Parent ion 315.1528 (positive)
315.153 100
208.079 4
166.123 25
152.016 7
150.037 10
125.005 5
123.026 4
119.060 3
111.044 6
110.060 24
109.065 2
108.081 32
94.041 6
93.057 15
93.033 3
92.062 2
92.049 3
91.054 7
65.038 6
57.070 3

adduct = [M+H]+
candidate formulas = C18H22N2OS (+0.8 ppm), C13H25F2O4P (-1.0 ppm), C13H17F3N6 (-3.7 ppm); 19 CHNOPSFCl formulas within 5 ppm
formula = C18H22N2OS
fragments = 166.123 C10H16NO+; 110.060 C6H8NO+; 108.081 C7H10N+
smiles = C(CC)COc1ccc(NC(=S)Nc2ccc(C)cc2)cc1
instrument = Orbitrap ID-X, MSn scans merged into one pseudo-MS2
collision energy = merged NCE 15/20/40/60
